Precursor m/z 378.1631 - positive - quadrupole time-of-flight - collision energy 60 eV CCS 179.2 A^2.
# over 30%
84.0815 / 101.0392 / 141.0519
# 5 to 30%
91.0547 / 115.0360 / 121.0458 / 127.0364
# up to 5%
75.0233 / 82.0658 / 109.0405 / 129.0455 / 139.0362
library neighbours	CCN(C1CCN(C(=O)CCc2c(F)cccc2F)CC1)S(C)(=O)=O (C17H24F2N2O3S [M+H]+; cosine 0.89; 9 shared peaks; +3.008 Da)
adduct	[M+H]+
neutral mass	377.1551
formula	C19H21F2N3O3
precursor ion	C19H22F2N3O3+
fragments	141.0519 C8H7F2+, 127.0364 C7H5F2+, 115.0360 C6H5F2+, 91.0547 C7H7+, 84.0815 C5H10N+
rdbe	10
smiles	Cc1c(C(=O)O)cnn1C1CCN(C(=O)CCc2cccc(F)c2F)CC1
